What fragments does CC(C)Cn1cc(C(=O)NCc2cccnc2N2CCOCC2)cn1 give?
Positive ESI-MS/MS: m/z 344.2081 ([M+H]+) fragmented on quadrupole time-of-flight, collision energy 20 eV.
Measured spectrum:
151.0871, 18%; 165.1029, 83%; 177.1028, 100%; 344.2089, 33%
Ion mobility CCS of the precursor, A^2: 193.1
